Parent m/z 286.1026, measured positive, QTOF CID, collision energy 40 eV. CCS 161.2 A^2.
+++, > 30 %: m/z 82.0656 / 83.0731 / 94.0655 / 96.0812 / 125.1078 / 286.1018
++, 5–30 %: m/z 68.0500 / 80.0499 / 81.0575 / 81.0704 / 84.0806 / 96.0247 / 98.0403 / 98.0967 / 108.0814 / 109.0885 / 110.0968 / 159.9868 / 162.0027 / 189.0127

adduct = [M+H]+
candidate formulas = C12H16FN3O2S (+2.1 ppm), C7H11F4N7O (-2.8 ppm), C10H21FNO3PS (-3.7 ppm), C14H17ClFNO2 (+7.5 ppm); 29 CHNOPSFCl formulas within 10 ppm
formula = C12H16FN3O2S
groups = secondary amine; sulfonamide; pyridine; piperidine; pyrrolidine; aryl fluoride
smiles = O=S(=O)(c1cncc(F)c1)N1CCC2CNCC2C1
name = 3-fluoro-5-{octahydro-1H-pyrrolo[3,4-c]pyridine-5-sulfonyl}pyridine
